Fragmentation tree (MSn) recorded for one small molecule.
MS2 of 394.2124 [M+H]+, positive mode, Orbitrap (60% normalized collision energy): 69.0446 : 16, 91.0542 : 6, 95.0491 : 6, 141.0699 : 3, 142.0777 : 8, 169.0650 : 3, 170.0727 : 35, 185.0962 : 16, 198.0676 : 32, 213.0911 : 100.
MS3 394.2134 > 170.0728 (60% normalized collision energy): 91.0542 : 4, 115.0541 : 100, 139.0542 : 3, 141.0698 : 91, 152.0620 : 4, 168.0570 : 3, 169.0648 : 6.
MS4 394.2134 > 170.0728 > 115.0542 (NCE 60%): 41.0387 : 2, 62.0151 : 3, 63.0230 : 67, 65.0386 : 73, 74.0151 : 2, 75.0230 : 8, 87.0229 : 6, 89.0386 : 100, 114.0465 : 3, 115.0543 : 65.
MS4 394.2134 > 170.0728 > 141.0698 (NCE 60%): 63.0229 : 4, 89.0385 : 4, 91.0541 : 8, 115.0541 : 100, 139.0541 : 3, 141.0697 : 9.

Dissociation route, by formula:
C23H28N3O3+ -(C11H18N3O2)-> C12H10O+ -(C3H3O)-> C9H7+
C23H28N3O3+ -(C11H18N3O2)-> C12H10O+ -(CHO)-> C11H9+
- What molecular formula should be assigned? C23H27N3O3
- Which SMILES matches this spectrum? COc1ccccc1Oc1ccc(CNC2CC(Cn3ccnc3)CC2O)cc1
